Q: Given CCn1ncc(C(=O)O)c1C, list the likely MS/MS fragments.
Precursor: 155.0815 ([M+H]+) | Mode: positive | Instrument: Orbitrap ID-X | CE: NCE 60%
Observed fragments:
HIGH [30-100%]: 42.0337	56.0492	83.0600. MID [5-30%]: 53.0383	54.0336	69.0444	95.0600	109.0393	109.0756	127.0498. LOW [0-5%]: 41.0259	41.0384	53.0131	66.0335	68.0127	68.0491	81.0444	82.0648.
